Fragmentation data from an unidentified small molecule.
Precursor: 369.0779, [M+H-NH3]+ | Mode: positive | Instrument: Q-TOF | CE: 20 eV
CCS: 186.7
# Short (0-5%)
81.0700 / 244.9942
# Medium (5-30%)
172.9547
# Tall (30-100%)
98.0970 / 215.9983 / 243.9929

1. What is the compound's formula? C17H21Cl2N3O3
2. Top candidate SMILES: C(C)(NC(=O)c1cccc(Cl)c1Cl)C(=O)NC1(C(N)=O)CCCCC1
